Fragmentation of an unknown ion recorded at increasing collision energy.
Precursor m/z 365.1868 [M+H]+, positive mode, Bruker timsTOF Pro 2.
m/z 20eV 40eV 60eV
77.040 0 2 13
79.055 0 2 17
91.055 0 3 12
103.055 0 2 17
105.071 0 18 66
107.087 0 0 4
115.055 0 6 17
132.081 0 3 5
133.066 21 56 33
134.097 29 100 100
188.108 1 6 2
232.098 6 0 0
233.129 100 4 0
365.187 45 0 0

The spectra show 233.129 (C13H17N2O2+) as the strongest signal at low energy, with 134.097 (C9H12N+) taking its place at high energy.
{"formula": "C22H24N2O3", "smiles": "Cc1cccc(N2CC(C(=O)NC3c4ccccc4CC3O)CC2=O)c1C"}
